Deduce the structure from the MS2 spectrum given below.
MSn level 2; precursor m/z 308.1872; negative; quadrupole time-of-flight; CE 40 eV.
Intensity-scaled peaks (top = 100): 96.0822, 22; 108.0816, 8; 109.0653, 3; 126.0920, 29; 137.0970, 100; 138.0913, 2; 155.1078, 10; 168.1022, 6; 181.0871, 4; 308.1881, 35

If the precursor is [M-H]-, then M = 308.1872 + 1.0073 = 309.1945 Da.
There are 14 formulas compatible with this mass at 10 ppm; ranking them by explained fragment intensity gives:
C10H27N7O2S -0.7 ppm, 100%
C17H27NO4 +1.5 ppm, 100%
C11H28N5O3P +4.9 ppm, 98%
Equal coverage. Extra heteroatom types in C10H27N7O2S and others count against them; C17H27NO4 stands (+1.5 ppm, RDBE 5).
Proposed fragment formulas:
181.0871 C10H13O3-, loss of C7H13NO
168.1022 C9H14NO2-, loss of C8H12O2
155.1078 C9H15O2-, loss of C8H11NO2
137.0970 C9H13O-, loss of C8H13NO3
126.0920 C7H12NO-, loss of C10H14O3
108.0816 C7H10N-, loss of C10H16O4
96.0822 C6H10N-, loss of C11H16O4
Fragment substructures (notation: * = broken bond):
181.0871 *C(=O)CC1(CC(=O)O)CCCCC1
168.1022 *CC(=O)N1CCOCC2(CC2)C1
155.1078 *CC1(CC(=O)O)CCCCC1
126.0920 *N1CCOCC2(CC2)C1
Verdict: O=C(O)CC1(CC(=O)N2CCOCC3(CC3)C2)CCCCC1 (formula C17H27NO4).
